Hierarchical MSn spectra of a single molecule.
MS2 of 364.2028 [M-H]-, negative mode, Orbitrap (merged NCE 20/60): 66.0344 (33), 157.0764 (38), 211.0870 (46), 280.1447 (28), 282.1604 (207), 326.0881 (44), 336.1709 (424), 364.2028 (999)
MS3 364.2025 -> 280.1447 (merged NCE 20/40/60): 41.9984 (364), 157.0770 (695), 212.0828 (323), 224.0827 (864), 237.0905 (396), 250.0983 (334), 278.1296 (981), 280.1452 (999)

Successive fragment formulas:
C22H26N3O2- -(C5H8O)-> C17H18N3O-
FORMULA	C22H27N3O2
SMILES	O=C(c1cc(NC(=O)C2CCC2)cc2nc(C)ccc12)N1CCCCCC1
NAME	N-[5-(AZEPANE-1-CARBONYL)-2-METHYLQUINOLIN-7-YL]CYCLOBUTANECARBOXAMIDE
